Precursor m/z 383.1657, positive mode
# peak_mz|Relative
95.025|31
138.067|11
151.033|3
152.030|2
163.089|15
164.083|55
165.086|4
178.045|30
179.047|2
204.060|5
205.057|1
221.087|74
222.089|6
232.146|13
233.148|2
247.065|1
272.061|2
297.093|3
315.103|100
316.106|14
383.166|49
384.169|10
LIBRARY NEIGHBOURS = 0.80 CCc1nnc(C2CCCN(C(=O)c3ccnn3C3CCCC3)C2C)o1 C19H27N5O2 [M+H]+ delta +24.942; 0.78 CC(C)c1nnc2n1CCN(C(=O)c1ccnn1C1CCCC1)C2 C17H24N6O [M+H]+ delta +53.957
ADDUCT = [M+H]+
FORMULA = C19H22N6OS
PRECURSOR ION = C19H23N6OS+
SMILES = O=C(c1ccnn1C1CCCC1)N1CCN(c2ncnc3ccsc23)CC1
INSTRUMENT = Bruker timsTOF Pro 2
COLLISION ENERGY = 40 eV
CCS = 194.0
